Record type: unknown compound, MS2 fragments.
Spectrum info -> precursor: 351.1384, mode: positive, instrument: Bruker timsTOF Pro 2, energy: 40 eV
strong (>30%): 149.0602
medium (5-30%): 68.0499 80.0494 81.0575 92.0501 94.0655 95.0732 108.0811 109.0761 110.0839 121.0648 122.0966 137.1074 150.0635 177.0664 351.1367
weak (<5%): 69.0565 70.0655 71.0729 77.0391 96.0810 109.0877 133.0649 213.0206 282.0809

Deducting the [M+H]+ adduct from the precursor gives 351.1384 - 1.0073 = 350.1311 Da.
10 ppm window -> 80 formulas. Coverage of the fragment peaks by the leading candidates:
C14H23FN2O5S -0.1 ppm, 90%
C12H17F3N6O3 -0.9 ppm, 88%
C16H20FN4O2P +1.0 ppm, 91%
C13H21F2N4O3P -2.3 ppm, 90%
C17H22N2O4S +3.1 ppm, 91%
Candidate C17H22N2O4S preferred (+3.1 ppm, RDBE 8); candidates such as C16H20FN4O2P achieve the same coverage only with more heteroatom kinds.
Product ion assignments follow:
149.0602 C9H9O2+, loss of C8H14N2O2S
110.0839 C6H10N2+, loss of C11H13O4S
109.0761 C6H9N2+, loss of C11H14O4S
108.0811 C7H10N+, loss of C10H13NO4S
80.0494 C5H6N+, loss of C12H17NO4S
Which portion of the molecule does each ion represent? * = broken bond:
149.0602 *c1cc(C(=O)O)cc(C)c1C
80.0494 *C(*)N1CC=CC1
Structure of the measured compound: 3-{[3-(2,5-dihydro-1H-pyrrol-1-yl)pyrrolidin-1-yl]sulfonyl}-4,5-dimethylbenzoic acid, C17H22N2O4S, N1(S(=O)(=O)c2cc(C(=O)O)cc(C)c2C)CCC(N2CC=CC2)C1.
